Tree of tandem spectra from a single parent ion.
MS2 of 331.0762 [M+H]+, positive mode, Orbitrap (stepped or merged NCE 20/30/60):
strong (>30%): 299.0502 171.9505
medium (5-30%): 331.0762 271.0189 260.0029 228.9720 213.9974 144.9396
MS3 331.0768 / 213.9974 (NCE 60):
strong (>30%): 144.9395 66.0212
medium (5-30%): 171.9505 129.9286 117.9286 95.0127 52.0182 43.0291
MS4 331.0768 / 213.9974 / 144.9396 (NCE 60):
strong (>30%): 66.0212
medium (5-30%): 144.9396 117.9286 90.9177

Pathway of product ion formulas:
C12H20BrN4O2+, minus C5H11NO2 gives C7H9BrN3+
FORMULA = C12H19BrN4O2
SMILES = n1c(NC(C)C)ncc(Br)c1C(=O)NCCCOC
